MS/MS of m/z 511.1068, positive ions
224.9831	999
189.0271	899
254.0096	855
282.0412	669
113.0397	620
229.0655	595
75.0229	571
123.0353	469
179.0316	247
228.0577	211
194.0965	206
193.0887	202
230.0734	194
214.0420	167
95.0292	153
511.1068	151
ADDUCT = [M+H]+
CANDIDATE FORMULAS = C24H22ClF3N2O3S (+0.7 ppm), C15H18F3N8O7P (+1.4 ppm), C17H19FN10O4S2 (-4.1 ppm); 290 CHNOPSFCl formulas within 5 ppm
FORMULA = C24H22ClF3N2O3S
SMILES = O=S(=O)(NCCCN1c2ccccc2CCc2ccc(Cl)cc21)c1ccc(OC(F)(F)F)cc1
NAME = RTC-5
INSTRUMENT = Orbitrap ID-X, MSn scans merged into one pseudo-MS2
COLLISION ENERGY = merged NCE 20/30/40/60
